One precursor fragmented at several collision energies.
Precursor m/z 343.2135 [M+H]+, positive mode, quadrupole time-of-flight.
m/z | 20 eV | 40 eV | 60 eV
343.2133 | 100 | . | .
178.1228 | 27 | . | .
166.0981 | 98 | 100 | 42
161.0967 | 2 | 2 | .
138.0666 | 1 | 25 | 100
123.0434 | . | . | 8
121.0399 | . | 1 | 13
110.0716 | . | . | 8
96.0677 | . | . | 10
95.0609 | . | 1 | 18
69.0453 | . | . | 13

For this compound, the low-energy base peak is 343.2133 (C19H27N4O2+) and the high-energy base peak is 138.0666 (C6H8N3O+).
Q: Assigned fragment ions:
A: 178.1228 C11H16NO+; 166.0981 C8H12N3O+; 138.0666 C6H8N3O+; 121.0399 C6H5N2O+; 96.0677 C5H8N2+; 95.0609 C5H7N2+; 69.0453 C3H5N2+
Q: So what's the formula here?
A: C19H26N4O2
Q: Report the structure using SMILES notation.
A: CCn1nc(C)c(NC(=O)N2CCC(c3ccc(OC)cc3)C2)c1C
